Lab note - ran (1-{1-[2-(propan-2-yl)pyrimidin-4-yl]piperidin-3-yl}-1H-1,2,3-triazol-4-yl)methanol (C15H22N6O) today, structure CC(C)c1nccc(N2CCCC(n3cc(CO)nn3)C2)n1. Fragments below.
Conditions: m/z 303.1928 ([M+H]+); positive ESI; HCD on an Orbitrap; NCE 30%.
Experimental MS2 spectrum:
204.150 100, 275.187 18, 205.157 13, 150.103 12, 303.193 8, 176.118 6, 245.176 5, 151.110 4, 164.118 4, 163.110 3, 177.126 3, 190.134 2, 120.081 2
